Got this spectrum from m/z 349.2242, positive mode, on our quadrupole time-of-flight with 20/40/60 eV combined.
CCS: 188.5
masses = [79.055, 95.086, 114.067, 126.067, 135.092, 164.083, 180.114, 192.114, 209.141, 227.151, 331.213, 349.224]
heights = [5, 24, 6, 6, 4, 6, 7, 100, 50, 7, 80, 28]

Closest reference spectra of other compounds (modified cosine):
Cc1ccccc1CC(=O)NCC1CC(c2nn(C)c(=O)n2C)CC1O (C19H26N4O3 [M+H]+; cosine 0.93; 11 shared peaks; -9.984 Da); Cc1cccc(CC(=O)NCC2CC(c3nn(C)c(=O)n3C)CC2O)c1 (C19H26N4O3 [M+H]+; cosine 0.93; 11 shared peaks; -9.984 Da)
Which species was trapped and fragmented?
[M+H]+
Monoisotopic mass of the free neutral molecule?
348.2161
Formula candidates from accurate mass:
C18H28N4O3 (+2.2 ppm), C13H26F2N8O (-8.2 ppm), C18H33FO3S (+10.0 ppm); 22 CHNOPSFCl formulas within 10 ppm
Which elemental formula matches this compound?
C18H28N4O3
Peak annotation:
331.213 C18H27N4O2+; 209.141 C10H17N4O+; 192.114 C10H14N3O+
Which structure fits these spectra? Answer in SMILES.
Cn1nc(C2CC(O)C(CNC(=O)CC3=CCCCC3)C2)n(C)c1=O
